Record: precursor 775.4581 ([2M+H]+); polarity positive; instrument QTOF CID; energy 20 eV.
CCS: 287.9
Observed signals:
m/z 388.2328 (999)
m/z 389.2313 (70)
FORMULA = C20H29N5O3
